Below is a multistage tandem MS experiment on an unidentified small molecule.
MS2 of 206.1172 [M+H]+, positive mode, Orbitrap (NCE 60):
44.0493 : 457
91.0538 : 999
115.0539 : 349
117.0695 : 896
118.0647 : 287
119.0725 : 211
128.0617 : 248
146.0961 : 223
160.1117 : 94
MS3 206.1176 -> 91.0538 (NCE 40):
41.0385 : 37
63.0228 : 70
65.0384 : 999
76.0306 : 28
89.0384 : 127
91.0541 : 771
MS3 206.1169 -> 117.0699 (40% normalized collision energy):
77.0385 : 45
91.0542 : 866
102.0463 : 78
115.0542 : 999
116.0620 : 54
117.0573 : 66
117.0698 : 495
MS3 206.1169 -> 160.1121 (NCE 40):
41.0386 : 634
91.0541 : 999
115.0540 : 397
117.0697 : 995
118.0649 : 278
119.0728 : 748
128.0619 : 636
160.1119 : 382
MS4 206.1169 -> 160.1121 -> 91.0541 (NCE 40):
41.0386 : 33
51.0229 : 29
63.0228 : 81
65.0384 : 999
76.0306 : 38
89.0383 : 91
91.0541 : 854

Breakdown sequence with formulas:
C12H16NO2+ -(C5H9NO2)-> C7H7+
C12H16NO2+ -(C3H7NO2)-> C9H9+
C12H16NO2+ -(CH2O2)-> C11H14N+ -(C4H7N)-> C7H7+
Formula	C12H15NO2
Smiles	O=C(O)C1CNCC(c2ccccc2)C1
Name	5-phenylpiperidine-3-carboxylic acid
